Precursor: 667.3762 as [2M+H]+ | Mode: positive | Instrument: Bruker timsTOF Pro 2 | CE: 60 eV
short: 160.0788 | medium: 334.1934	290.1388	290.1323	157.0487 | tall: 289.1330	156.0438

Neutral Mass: 333.1841
Fragments: 334.1934 C21H24N3O+, 289.1330 C19H17N2O+, 156.0438 C10H6NO+
Formula: C21H23N3O
Rdbe: 12
Smiles: CN(C)Cc1ccc(CN(C)C(=O)c2ccc3ncccc3c2)cc1
